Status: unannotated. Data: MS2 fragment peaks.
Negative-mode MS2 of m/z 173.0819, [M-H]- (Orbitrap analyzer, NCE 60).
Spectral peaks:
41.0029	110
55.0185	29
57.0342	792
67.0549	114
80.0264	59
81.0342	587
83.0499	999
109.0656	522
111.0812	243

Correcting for [M-H]-, the parent compound comes out at 173.0819 + 1.0073 = 174.0892 Da.
The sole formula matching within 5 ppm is C8H14O4, at -0.2 ppm with RDBE 2.
How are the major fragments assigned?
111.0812 C7H11O-, loss of CH2O3
109.0656 C7H9O-, loss of CH4O3
83.0499 C5H7O-, loss of C3H6O3
81.0342 C5H5O-, loss of C3H8O3
57.0342 C3H5O-, loss of C5H8O3
Metabolite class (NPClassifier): Fatty acids > Fatty Acids and Conjugates
What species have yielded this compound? Stellaria dichotoma, Rhodiola sacra and 2 more
It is Octanedioic acid, C8H14O4; SMILES string O=C(O)CCCCCCC(=O)O.
